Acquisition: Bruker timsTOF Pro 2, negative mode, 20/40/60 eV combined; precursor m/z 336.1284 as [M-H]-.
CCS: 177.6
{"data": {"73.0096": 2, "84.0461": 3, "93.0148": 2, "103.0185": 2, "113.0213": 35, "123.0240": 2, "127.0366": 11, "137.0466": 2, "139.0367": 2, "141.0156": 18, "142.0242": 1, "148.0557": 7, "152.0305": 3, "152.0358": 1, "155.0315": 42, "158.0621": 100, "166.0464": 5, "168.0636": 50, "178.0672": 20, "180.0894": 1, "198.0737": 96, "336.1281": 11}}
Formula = C15H17F2N5O2
Fragments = 198.0737 C10H10F2NO-; 178.0672 C10H9FNO-; 168.0636 C9H8F2N-; 155.0315 C8H5F2O-; 113.0213 C6H3F2-
Smiles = Cn1ncnc1CNC(=O)N1CCOC(c2ccc(F)c(F)c2)C1
